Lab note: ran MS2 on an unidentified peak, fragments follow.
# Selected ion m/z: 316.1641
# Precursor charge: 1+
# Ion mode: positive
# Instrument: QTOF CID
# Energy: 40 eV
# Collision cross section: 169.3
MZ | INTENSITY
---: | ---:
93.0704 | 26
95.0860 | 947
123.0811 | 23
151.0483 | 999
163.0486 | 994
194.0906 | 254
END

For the [M+H]+ case the neutral comes to 316.1641 - 1.0073 = 315.1568 Da.
Formula: C15H20F3N3O, +3.1 ppm, RDBE 6 (one of 32 candidates at 10 ppm).
Which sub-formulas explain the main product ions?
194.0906 C7H11F3N3+, loss of C8H10O
163.0486 C6H6F3N2+, loss of C9H15NO
151.0483 C5H6F3N2+, loss of C10H15NO
95.0860 C7H11+, loss of C8H10F3N3O
Fragment-to-structure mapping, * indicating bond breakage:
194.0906 *N(C)Cc1nccn1CC(F)(F)F
163.0486 *Cc1nccn1CC(F)(F)F
151.0483 *c1nccn1CC(F)(F)F
95.0860 *C1CC2CCC1C2
The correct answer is N-methyl-N-{[1-(2,2,2-trifluoroethyl)-1H-imidazol-2-yl]methyl}bicyclo[2.2.1]heptane-2-carboxamide, C15H20F3N3O, SMILES CN(Cc1nccn1CC(F)(F)F)C(=O)C1CC2CCC1C2.
